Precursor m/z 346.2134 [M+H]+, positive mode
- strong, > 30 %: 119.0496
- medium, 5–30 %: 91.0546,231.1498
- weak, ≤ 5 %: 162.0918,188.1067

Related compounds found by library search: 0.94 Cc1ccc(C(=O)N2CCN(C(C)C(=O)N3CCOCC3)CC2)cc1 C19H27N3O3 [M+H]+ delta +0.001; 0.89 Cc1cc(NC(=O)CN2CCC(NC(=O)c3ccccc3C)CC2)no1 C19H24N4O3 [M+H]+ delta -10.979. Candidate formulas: C19H27N3O3 (+2.6 ppm), C18H32ClNO3 (-2.7 ppm), C13H29F2N3O5 (-4.1 ppm), C15H31F3NO2P (+4.8 ppm), C16H29ClFN5 (-9.9 ppm); 27 CHNOPSFCl formulas within 10 ppm. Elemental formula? C19H27N3O3. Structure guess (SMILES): Cc1ccccc1C(=O)N1CCN(C(C)C(=O)N2CCOCC2)CC1. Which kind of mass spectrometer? Bruker timsTOF Pro 2. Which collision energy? 40 eV. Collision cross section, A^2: 189.7.
